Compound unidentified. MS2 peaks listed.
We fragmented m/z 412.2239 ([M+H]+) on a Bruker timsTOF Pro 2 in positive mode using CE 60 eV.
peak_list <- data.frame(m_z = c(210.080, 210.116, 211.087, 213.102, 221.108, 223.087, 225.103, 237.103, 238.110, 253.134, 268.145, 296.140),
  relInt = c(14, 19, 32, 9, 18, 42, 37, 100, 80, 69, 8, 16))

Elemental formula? C23H29N3O4
Candidate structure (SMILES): CCOC(=O)C(CC)C(=O)N1CCC(c2nccc(-c3ccccc3OC)n2)CC1
